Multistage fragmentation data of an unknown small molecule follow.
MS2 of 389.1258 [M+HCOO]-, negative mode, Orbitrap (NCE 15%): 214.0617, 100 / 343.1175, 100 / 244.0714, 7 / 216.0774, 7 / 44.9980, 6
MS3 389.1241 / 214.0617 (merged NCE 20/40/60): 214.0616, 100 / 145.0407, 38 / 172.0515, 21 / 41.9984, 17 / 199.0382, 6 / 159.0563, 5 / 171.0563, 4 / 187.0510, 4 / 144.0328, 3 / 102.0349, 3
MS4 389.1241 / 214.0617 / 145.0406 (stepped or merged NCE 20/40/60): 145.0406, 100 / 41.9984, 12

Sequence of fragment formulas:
C21H17N4O4-, minus C10H9NO2 gives C11H8N3O2-, minus C3H3NO gives C8H5N2O-
Question: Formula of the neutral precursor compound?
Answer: C20H16N4O2
Question: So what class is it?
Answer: Diazanaphthalenes / Benzodiazines
Question: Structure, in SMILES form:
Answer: c1cccc2[nH]cc(CC3C(=O)NCc4nc5ccccc5c(=O)n43)c12
Question: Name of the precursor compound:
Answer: Glyantrypine
Question: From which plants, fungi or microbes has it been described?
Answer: Aspergillus clavatus
